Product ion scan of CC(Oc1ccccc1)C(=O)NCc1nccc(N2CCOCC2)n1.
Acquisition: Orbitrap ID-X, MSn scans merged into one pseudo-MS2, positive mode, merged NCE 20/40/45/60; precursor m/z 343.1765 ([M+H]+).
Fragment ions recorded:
(51.0229, 10)
(77.0384, 10)
(81.0446, 8)
(95.0488, 8)
(95.0603, 25)
(121.0643, 8)
(122.0711, 10)
(166.0974, 24)
(179.1052, 8)
(192.1130, 14)
(193.1083, 100)
(195.1239, 30)
(221.1397, 33)
(249.1346, 10)
(250.1425, 7)
(343.1761, 61)
